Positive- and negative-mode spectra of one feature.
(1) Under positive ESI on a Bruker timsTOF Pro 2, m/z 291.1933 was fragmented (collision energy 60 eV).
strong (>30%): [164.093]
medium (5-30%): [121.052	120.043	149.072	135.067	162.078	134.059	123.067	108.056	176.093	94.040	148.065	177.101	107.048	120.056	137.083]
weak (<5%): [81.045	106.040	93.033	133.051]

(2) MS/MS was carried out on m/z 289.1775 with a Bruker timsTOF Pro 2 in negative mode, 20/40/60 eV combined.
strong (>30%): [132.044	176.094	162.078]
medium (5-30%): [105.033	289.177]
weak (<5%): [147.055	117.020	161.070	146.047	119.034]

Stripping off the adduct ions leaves 290.1860 from 291.1933 as [M+H]+, 290.1848 from 289.1775 as [M-H]-.
FORMULA: C14H22N6O
FRAGMENTS: from the [M-H]- precursor, 176.094 C8H10N5-; 162.078 C7H8N5-
SMILES: CN(C)c1ncnc2c1ncn2CC(=O)NCC(C)(C)C
